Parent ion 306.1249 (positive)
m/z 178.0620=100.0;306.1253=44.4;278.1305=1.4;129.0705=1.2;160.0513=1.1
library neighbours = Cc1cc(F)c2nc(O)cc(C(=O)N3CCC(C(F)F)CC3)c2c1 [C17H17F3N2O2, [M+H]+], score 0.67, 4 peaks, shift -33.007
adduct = [M+H]+
neutral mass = 305.1164
candidate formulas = C7H18ClF2N7O2 (-0.8 ppm), C18H15N3O2 (+3.9 ppm), C13H21FNO4P (-5.2 ppm), C10H22F2NO5P (-9.0 ppm); 40 CHNOPSFCl formulas within 10 ppm
formula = C18H15N3O2
fragments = 178.0620 C8H8N3O2+
rdbe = 13
smiles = C#CC(Cc1ccccc1)OC(=O)c1cnc2c(c1)ncn2C
instrument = Bruker timsTOF Pro 2
collision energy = 20 eV
